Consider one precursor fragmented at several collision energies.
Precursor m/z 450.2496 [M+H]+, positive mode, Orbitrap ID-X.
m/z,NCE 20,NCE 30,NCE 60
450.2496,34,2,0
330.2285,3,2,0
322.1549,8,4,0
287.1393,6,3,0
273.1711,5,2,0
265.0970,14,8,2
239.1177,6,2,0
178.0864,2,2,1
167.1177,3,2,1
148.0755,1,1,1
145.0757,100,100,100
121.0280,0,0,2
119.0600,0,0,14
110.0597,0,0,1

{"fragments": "265.0970 C16H13N2O2+; 145.0757 C9H9N2+; 119.0600 C7H7N2+", "formula": "C25H31N5O3", "smiles": "Cc1ccc2nc(COc3ccccc3C(=O)NCCCN3CCCC(C(N)=O)C3)cn2c1"}
